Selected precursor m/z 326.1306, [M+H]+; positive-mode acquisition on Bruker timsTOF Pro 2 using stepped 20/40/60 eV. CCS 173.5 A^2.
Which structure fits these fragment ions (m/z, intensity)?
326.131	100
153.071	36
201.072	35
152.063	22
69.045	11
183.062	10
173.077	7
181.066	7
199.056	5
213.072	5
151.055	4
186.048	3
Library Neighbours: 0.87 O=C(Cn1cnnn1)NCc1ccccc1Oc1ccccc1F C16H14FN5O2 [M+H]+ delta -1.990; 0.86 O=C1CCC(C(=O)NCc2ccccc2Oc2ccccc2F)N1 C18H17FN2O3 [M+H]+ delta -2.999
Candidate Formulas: C10H18ClF2N7O (+1.2 ppm), C18H16FN3O2 (+2.1 ppm), C13H19N5O3S (+7.6 ppm), C11H21F2N5S2 (+8.2 ppm); 46 CHNOPSFCl formulas within 10 ppm
Formula: C18H16FN3O2
Smiles: O=C(Cn1ccnc1)NCc1ccccc1Oc1ccccc1F
Name: N-{[2-(2-fluorophenoxy)phenyl]methyl}-2-(1H-imidazol-1-yl)acetamide
